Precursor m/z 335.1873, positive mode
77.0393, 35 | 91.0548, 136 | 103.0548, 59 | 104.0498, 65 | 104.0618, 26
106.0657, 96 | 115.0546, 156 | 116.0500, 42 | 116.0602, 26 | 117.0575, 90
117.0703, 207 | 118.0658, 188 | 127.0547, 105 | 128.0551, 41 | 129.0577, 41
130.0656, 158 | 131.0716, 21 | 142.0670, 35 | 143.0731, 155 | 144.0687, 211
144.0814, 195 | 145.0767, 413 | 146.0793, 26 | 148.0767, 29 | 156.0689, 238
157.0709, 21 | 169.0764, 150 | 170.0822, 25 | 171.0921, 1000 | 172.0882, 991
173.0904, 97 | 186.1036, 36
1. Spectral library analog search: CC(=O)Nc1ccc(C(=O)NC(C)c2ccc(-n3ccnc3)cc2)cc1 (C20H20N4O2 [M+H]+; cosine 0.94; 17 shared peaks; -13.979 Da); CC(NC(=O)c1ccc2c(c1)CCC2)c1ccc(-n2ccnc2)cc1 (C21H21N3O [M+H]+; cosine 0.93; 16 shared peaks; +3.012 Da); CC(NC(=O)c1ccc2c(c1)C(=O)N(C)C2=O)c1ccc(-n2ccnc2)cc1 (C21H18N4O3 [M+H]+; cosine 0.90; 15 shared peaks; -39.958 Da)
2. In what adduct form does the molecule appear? [M+H]+
3. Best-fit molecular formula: C20H22N4O
4. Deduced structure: CC(=O)Nc1cccc(CNC(C)c2ccc(-n3ccnc3)cc2)c1
5. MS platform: Bruker timsTOF Pro 2
6. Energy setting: 60 eV
7. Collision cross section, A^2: 175.5
